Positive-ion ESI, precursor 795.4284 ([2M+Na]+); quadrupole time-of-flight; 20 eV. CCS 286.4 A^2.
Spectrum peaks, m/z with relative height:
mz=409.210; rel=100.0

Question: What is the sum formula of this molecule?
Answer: C22H30N2O4
Question: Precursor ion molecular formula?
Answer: C44H60N4NaO8+
Question: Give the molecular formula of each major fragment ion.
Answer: 409.210 C22H30N2NaO4+
